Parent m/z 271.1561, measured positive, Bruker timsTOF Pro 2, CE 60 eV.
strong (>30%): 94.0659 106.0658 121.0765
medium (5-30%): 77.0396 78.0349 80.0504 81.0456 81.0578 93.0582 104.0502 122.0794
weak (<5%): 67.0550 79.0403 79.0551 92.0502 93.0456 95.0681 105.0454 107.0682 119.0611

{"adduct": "[M+H]+", "formula": "C15H18N4O", "fragments": "121.0765 C7H9N2+, 106.0658 C7H8N+, 94.0659 C6H8N+, 78.0349 C5H4N+, 77.0396 C6H5+", "rdbe": "9", "groups": "amide, pyridine, pyrazole", "smiles": "O=C(NCCc1ccccn1)C1CCCc2[nH]ncc21"}
